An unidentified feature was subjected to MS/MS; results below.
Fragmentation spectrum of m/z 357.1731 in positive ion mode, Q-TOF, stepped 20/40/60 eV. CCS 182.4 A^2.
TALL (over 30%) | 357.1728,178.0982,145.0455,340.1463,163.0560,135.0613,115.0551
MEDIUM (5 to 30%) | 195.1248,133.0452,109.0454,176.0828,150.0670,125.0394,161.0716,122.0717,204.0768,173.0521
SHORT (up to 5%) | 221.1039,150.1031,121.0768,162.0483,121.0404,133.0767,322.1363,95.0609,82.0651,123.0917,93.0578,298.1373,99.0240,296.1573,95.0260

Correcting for [M+H]+, the parent compound comes out at 357.1731 - 1.0073 = 356.1658 Da.
Filtering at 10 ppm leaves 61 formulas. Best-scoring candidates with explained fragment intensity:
C16H22F2N4O3 -0.5 ppm, 97%
C12H21FN10S +0.8 ppm, 94%
C19H21FN4O2 +2.7 ppm, 100%
C14H22ClFN8 +5.1 ppm, 86%
Product-ion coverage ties C19H21FN4O2 with C16H22F2N4O3; formula assigned as C19H21FN4O2 (+2.7 ppm, RDBE 11).
The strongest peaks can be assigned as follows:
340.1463 C19H19FN3O2+, loss of ammonia (H3N)
163.0560 C10H8FO+, loss of C9H14N4O
145.0455 C10H6F+, loss of C9H16N4O2
135.0613 C9H8F+, loss of C10H14N4O2
133.0452 C9H6F+, loss of C10H16N4O2
122.0717 C6H8N3+, loss of C13H14FNO2
109.0454 C7H6F+, loss of C12H16N4O2; fluorobenzyl
Pretty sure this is rac-2-{1-[(1R,2R)-2-(2-fluorophenyl)cyclopropanecarbonyl]piperidin-4-yl}-1H-imidazole-4-carboxamide, C19H21FN4O2, SMILES NC(=O)c1c[nH]c(C2CCN(C(=O)C3CC3c3ccccc3F)CC2)n1.
Positional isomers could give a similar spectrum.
